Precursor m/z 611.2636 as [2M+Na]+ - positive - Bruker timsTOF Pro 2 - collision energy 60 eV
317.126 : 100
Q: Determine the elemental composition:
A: C18H18N2O2
Q: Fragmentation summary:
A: 317.126 C18H18N2NaO2+
